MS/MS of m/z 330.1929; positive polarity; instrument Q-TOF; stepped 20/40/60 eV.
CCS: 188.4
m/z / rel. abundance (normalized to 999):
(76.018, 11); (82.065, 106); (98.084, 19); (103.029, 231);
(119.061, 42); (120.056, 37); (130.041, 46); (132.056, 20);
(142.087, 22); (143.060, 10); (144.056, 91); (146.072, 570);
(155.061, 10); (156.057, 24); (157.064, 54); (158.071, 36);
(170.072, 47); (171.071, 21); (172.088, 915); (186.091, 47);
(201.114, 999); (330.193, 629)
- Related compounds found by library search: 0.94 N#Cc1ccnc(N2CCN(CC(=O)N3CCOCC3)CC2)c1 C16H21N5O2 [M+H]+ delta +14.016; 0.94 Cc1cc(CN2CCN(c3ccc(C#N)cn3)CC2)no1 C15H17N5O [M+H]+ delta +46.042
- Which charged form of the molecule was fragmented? [M+H]+
- What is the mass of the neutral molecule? 329.1852
- Predicted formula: C17H23N5O2
- Elucidated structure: N#Cc1ccnc(N2CCN(CCC(=O)N3CCOCC3)CC2)c1
